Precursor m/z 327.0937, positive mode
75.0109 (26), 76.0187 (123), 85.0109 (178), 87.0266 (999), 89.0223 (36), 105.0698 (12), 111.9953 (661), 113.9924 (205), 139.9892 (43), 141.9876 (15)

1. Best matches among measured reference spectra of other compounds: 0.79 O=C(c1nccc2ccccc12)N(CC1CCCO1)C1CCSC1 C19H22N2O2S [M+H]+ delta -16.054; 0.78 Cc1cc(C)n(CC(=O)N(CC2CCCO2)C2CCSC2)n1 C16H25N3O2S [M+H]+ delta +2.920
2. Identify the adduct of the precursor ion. [M+H]+
3. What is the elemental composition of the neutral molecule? C15H19ClN2O2S
4. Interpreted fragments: 139.9892 C6H3ClNO+, 111.9953 C5H3ClN+, 87.0266 C4H7S+, 85.0109 C4H5S+, 76.0187 C5H2N+
5. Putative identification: 5-chloro-N-[(oxolan-2-yl)methyl]-N-(thiolan-3-yl)pyridine-2-carboxamide
6. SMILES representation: O=C(c1ccc(Cl)cn1)N(CC1CCCO1)C1CCSC1
7. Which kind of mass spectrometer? Bruker timsTOF Pro 2
8. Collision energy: 60 eV
9. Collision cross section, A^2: 173.6
